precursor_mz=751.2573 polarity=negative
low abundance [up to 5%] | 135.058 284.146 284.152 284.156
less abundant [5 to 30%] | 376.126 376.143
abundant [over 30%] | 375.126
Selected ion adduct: [2M-H]-
Mass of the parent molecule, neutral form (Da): 376.1318
What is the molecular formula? C16H20N6O3S
SMILES: CCN1CCN(S(=O)(=O)c2cnc3onc(C)c3c2)CC1c1ncc[nH]1
Library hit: 1-ethyl-2-(1H-imidazol-2-yl)-4-({3-methyl-[1,2]oxazolo[5,4-b]pyridin-5-yl}sulfonyl)piperazine
Which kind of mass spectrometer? Bruker timsTOF Pro 2
CE: 40 eV
CCS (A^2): 243.3
